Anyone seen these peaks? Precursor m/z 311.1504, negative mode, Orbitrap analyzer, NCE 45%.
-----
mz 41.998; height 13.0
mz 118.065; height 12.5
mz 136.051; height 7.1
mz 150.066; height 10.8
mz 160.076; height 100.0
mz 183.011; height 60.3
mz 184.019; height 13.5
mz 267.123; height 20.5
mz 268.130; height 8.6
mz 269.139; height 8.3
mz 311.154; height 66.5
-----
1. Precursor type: [M-H]-
2. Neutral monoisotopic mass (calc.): 312.1586
3. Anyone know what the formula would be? C17H20N4O2
4. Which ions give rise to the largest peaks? 267.123 C15H15N4O-; 160.076 C10H10NO-; 41.998 CNO-
5. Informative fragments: 41.998 = cyanate
6. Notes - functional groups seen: amide, benzene ring, pyrazole
7. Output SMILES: CC(=O)N1CCc2cc(C(=O)Nc3c(C)c(C)nn3C)ccc21
